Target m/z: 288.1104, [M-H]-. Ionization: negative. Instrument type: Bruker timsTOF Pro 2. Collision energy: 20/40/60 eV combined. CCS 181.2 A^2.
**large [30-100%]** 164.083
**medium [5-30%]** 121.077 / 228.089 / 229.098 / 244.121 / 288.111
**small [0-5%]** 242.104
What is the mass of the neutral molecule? 289.1175. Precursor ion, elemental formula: C13H14N5O3-. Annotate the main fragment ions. 244.121 C12H14N5O-; 242.104 C12H12N5O-; 228.089 C11H10N5O-; 164.083 C8H10N3O-; 121.077 C7H9N2-. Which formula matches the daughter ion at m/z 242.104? C12H12N5O-. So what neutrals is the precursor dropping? CO2 (carbon dioxide) to 244.121, CH2O2 (formic acid (or H2O + CO)) to 242.104, C2H4O2 (acetic acid) to 228.089. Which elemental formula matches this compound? C13H15N5O3. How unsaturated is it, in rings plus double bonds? 9. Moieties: carboxylic acid, amide, pyrazole. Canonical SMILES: Cn1nc(C(=O)Nc2ccn(CC(=O)O)n2)cc1C1CC1.
